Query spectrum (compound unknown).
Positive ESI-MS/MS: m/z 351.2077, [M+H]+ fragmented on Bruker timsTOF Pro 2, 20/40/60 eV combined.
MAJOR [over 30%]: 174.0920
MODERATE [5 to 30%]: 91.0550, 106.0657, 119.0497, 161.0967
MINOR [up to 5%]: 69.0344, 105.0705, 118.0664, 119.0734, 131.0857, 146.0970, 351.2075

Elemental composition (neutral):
C22H26N2O2
In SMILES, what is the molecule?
CC1(C)Cc2cccc(CNCc3ccc(N4CCCC4=O)cc3)c2O1
State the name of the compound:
1-[4-({[(2,2-dimethyl-2,3-dihydro-1-benzofuran-7-yl)methyl]amino}methyl)phenyl]pyrrolidin-2-one
